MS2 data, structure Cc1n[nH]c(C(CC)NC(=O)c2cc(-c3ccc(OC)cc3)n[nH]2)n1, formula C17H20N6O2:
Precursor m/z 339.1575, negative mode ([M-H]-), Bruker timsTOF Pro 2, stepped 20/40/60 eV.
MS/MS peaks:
118.029 45
122.072 99 C6H8N3-
158.049 288
173.072 51 C10H9N2O-
201.054 123 C8H5N6O-
216.078 999 C11H10N3O2-
339.159 557 C17H19N6O2-
CCS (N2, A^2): 192.9
